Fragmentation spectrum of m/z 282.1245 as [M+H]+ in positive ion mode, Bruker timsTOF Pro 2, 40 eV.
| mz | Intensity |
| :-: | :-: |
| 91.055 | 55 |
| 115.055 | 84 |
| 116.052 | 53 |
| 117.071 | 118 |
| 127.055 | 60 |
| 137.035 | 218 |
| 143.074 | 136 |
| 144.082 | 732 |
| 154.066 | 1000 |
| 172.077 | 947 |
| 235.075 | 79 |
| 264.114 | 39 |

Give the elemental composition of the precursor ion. C16H16N3O2+
Which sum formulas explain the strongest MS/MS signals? 172.077 C11H10NO+; 154.066 C11H8N+; 144.082 C10H10N+; 143.074 C10H9N+; 137.035 C6H5N2O2+; 127.055 C10H7+; 116.052 C8H6N+; 115.055 C9H7+
Assignment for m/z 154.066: C11H8N+
What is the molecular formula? C16H15N3O2
Please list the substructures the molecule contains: amide, phenol, benzene ring, pyridine, indole
Known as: 1-ethyl-N-(4-hydroxypyridin-3-yl)-1H-indole-2-carboxamide
Molecular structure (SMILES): CCn1c(C(=O)Nc2cnccc2O)cc2ccccc21
